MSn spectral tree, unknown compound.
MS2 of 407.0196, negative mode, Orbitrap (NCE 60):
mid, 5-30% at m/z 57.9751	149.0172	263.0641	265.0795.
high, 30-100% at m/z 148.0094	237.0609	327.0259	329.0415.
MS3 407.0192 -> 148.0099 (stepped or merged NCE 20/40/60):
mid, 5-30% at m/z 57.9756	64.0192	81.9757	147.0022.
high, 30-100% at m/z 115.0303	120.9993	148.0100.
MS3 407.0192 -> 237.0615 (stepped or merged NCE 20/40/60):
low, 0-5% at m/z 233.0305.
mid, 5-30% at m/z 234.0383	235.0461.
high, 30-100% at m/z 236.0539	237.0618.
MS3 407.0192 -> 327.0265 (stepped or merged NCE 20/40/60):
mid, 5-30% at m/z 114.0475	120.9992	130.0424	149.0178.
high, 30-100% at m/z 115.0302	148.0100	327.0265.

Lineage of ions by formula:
C17H15N2O4S3- -(C10H11O4S2)-> C7H4N2S-
C17H15N2O4S3- -(CH4O2S)-> C16H11N2O2S2-
ADDUCT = [M-H]-
FORMULA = C17H16N2O4S3
SMILES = CS(=O)(=O)c1nc2ccc(NS(=O)(=O)c3ccc4c(c3)CCC4)cc2s1
